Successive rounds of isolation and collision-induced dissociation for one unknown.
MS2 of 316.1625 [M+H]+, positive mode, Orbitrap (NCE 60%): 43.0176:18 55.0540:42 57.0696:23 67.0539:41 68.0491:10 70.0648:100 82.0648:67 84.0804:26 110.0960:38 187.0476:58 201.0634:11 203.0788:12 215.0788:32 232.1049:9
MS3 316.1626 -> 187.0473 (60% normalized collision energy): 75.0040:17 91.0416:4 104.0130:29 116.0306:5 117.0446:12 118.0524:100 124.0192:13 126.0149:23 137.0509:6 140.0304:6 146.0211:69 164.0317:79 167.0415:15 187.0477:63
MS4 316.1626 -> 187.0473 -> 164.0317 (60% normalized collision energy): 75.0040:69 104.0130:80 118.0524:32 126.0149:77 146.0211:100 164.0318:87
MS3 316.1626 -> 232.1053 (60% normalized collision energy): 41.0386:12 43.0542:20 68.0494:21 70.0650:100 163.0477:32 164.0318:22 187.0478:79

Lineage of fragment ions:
C15H21F3N3O+ -(C7H15NO)-> C8H6F3N2+
C15H21F3N3O+ -(C5H8O)-> C10H13F3N3+
Candidate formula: C15H20F3N3O. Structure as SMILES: c1cnc(NC2CCN(C3CCOCC3)C2)cc1C(F)(F)F.
